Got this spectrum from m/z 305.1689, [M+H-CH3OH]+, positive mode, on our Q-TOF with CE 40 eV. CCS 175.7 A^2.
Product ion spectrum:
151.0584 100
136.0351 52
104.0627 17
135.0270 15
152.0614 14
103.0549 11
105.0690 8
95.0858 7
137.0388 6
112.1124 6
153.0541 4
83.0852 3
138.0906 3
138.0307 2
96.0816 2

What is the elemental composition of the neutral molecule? C18H28N2O2S
Which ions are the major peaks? 151.0584 C9H11S+, 136.0351 C8H8S+, 104.0627 C8H8+
Deduced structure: COC1(C)CCCN(C(=O)NC(C)c2ccc(SC)cc2)CC1
